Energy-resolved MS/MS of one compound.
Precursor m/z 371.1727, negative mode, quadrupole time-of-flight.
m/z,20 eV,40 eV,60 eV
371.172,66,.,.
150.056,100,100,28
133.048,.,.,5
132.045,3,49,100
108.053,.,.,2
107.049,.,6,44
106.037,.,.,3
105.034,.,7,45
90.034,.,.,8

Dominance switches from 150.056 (C8H8NO2-) to 132.045 (C8H6NO-) across the collision energy range.
adduct	[M-H]-
fragments	150.056 C8H8NO2-, 132.045 C8H6NO-, 107.049 C7H7O-, 105.034 C7H5O-
formula	C19H24N4O4
smiles	Cc1ccc(C(=O)NCCC(=O)N2CCC(c3nc(C)no3)CC2)c(O)c1
name	2-hydroxy-4-methyl-N-{3-[4-(3-methyl-1,2,4-oxadiazol-5-yl)piperidin-1-yl]-3-oxopropyl}benzamide
